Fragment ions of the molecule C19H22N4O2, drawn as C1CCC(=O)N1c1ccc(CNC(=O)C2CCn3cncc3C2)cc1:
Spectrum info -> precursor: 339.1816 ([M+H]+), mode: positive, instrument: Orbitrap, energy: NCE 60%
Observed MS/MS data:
<peak_mz>69.0333 106.0650 121.0760 131.0855 146.0964 162.0913 174.0914</peak_mz>
<rel_int>9 20 7 15 3 2 100</rel_int>
<assignment>"C4H5O+" "C7H8N+" "C7H9N2+" "C10H11+" "C10H12N+" "C10H12NO+" "C11H12NO+"</assignment>
